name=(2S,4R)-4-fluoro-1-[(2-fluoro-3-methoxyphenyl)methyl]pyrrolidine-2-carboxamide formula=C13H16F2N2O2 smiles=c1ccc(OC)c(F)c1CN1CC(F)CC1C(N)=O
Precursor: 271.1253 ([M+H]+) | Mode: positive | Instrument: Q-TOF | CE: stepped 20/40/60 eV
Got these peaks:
w [≤ 5 %] | 91.055 [C7H7+]
m [5–30 %] | 83.029 [C5H4F+]; 96.037 [C6H5F+]; 109.045 [C7H6F+]; 124.032 [C7H5FO+]; 271.126 [C13H17F2N2O2+]
s [> 30 %] | 139.056 [C8H8FO+]; 226.104 [C12H14F2NO+]
Ion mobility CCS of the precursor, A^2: 156.1
